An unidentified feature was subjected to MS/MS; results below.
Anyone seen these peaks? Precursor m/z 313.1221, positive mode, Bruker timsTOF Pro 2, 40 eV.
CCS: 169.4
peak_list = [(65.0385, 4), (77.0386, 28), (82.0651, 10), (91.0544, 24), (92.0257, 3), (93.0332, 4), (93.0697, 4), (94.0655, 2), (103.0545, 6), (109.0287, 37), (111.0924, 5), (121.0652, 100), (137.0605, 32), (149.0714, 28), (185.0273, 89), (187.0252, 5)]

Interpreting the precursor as [M+H]+ gives M = 313.1221 - 1.0073, i.e. 312.1148 Da.
Taking C14H20N2O4S from the 50 candidates at 10 ppm (+1.4 ppm error, RDBE 6).
Top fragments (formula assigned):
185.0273 C8H9O3S+, loss of C6H12N2O
121.0652 C8H9O+, loss of C6H12N2O3S
111.0924 C6H11N2+, loss of C8H10O4S
103.0545 C8H7+, loss of C6H14N2O4S
93.0697 C7H9+, loss of C7H12N2O4S
93.0332 C6H5O+, loss of C8H16N2O3S
91.0544 C7H7+, loss of C7H14N2O4S
82.0651 C5H8N+, loss of C9H13NO4S
77.0386 C6H5+, loss of C8H16N2O4S; phenyl
Possible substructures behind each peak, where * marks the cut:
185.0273 *S(=O)(=O)c1ccc(OCC)cc1
121.0652 *c1ccc(OCC)cc1
93.0332 *Oc1ccc(*)cc1
82.0651 *C1CCN(*)CC1
Solution: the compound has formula C14H20N2O4S and SMILES CCOc1ccc(S(=O)(=O)N2CCC(C(N)=O)CC2)cc1.
